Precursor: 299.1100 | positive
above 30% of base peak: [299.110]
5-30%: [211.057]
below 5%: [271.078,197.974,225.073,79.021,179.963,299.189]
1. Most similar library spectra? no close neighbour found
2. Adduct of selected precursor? [M+Na]+
3. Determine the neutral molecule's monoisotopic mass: 276.1209
4. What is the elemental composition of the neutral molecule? C12H20O7
5. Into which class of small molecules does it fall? Carboxylic acids and derivatives / Tricarboxylic acids and derivatives
6. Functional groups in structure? ester; alcohol
7. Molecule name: Triethyl
8. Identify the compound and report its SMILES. CCOC(=O)CC(O)(CC(=O)OCC)C(=O)OCC
9. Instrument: Orbitrap ID-X
10. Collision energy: NCE 20
